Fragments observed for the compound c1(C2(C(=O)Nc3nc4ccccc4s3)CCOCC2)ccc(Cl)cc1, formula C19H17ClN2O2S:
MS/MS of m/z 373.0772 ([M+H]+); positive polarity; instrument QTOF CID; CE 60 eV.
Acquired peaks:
Tall (>30%)	125.016; 129.071; 130.078; 137.016; 151.033
Medium (5-30%)	103.055; 139.032; 165.047
Ion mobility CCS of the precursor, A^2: 188.7
